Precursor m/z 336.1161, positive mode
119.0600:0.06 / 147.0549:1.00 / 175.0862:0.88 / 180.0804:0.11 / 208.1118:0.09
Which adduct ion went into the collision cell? [M+H]+. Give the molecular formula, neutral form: C19H17N3OS. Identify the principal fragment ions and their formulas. 175.0862 C10H11N2O+; 147.0549 C8H7N2O+; 119.0600 C7H7N2+. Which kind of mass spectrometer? Orbitrap ID-X. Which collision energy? NCE 45.
